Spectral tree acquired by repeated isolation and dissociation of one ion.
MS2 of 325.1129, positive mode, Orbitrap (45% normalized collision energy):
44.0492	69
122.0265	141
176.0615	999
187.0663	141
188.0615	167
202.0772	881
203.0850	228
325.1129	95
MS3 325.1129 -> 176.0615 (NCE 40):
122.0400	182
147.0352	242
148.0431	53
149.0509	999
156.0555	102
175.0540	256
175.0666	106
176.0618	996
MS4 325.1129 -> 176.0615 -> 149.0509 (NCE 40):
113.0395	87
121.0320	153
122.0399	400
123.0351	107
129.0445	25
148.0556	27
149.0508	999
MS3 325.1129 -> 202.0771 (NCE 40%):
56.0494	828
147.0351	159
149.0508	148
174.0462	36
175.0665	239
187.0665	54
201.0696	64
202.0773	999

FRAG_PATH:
C14H18FN4O2S+ -(C5H11NO2S)-> C9H7FN3+ -(CHN)-> C8H6FN2+
C14H18FN4O2S+ -(C3H9NO2S)-> C11H9FN3+
1. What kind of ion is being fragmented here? [M+H]+
2. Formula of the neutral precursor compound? C14H17FN4O2S
3. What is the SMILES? CN(CC1CN(c2ncnc3cc(F)ccc23)C1)S(C)(=O)=O
